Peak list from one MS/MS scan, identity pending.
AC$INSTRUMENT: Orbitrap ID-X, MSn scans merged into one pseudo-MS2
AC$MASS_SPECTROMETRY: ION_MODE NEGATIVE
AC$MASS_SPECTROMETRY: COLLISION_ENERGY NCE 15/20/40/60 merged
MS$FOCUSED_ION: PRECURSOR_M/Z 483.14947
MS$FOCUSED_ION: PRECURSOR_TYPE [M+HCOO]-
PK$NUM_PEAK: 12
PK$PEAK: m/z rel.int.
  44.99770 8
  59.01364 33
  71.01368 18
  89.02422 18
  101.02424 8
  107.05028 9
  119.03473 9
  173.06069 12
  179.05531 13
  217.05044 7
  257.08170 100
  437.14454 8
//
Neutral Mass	438.1526
Precursor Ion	C22H27O12-
Fragments	257.08170 C15H13O4-, 179.05531 C6H11O6-, 89.02422 C3H5O3-, 71.01368 C3H3O2-, 59.01364 C2H3O2-
Diagnostic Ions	59.01364 = acetate or sugar cross-ring ion
Formula	C21H26O10
Rdbe	9
Class	Organoheterocyclic compounds / Benzopyrans
Np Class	Polyketides / Chromanes
Groups	phenol; alcohol; glycoside; benzene ring
Smiles	Cc1cc(=O)c2c(O)c3c(cc2o1)OC(C)(C)C(OC1OC(CO)C(O)C(O)C1O)C3
Name	sec-o-Glucosylhamaudol
